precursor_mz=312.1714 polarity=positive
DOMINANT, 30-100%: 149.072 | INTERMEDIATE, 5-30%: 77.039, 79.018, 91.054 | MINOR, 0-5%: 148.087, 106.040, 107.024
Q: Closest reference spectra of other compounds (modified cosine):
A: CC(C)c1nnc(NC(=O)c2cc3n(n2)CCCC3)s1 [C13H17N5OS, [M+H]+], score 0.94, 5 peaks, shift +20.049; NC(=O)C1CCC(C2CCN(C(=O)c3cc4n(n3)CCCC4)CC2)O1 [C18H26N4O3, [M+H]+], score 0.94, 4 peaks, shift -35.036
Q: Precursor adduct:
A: [M+H]+
Q: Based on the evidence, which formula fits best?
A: C18H21N3O2
Q: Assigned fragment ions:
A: 149.072 C8H9N2O+, 148.087 C8H10N3+, 91.054 C7H7+, 79.018 C5H3O+, 77.039 C6H5+
Q: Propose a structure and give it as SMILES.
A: CC1CN(C(=O)c2cc3n(n2)CCCC3)Cc2ccccc2O1
Q: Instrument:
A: Bruker timsTOF Pro 2
Q: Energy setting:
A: 60 eV
Q: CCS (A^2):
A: 172.6
